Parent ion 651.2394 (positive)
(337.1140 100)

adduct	[2M+Na]+
formula	C15H17F3N2O2
precursor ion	C30H34F6N4NaO4+
instrument	Bruker timsTOF Pro 2
collision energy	40 eV
ccs	235.0
